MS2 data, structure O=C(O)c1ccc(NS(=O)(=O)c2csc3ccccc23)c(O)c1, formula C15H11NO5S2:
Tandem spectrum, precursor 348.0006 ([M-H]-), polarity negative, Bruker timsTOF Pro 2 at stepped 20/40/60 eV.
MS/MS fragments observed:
# strong, 30-100%
133.0119 / 196.9738 / 348.0004
# medium, 5-30%
106.0297 / 150.0195
